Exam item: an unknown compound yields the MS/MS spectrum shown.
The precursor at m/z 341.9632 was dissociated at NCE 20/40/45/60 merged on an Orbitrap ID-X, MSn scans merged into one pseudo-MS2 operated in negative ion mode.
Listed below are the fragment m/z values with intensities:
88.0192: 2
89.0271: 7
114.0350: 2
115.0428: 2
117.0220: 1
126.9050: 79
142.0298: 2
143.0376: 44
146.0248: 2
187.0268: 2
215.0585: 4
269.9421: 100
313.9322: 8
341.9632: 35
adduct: [M-H]-
formula: C12H10INO3
smiles: CCOC(=O)c1c[nH]c2c(I)cccc2c1=O
